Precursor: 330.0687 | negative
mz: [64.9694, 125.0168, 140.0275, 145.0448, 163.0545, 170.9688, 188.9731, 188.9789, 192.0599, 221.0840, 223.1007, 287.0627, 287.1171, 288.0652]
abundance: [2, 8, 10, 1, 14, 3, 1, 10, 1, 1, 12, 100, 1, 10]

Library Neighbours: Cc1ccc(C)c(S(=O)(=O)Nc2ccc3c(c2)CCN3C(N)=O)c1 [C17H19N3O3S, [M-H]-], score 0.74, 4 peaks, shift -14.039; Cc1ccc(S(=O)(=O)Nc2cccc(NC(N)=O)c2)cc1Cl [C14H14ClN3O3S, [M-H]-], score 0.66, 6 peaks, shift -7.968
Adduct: [M-H]-
Formula: C13H18ClN3O3S
Fragments: 287.0627 C12H16ClN2O2S-, 188.9789 C7H6ClO2S-, 163.0545 C5H11N2O2S-
Neutral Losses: CHNO (isocyanic acid) to 287.0627
Smiles: S(=O)(=O)(NCC1CCN(C(N)=O)C1)c1ccc(Cl)cc1C
Name: 3-[(4-chloro-2-methylbenzenesulfonamido)methyl]pyrrolidine-1-carboxamide
Instrument: Bruker timsTOF Pro 2
Collision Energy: 40 eV
Ccs: 182.7
